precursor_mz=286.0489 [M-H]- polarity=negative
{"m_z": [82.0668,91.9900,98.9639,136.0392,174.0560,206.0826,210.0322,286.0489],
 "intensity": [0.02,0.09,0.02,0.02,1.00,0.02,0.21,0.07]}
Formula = C12H14ClNO5
Groups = carboxylic acid, amide, methoxy, pyrrolidine, furan, aryl chloride
Smiles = C1CCN(C(=O)c2ccc(Cl)o2)C1(COC)C(=O)O
Name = 1-(5-chlorofuran-2-carbonyl)-2-(methoxymethyl)pyrrolidine-2-carboxylic acid
Instrument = Bruker timsTOF Pro 2
Collision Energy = 20/40/60 eV combined
Ccs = 232.6
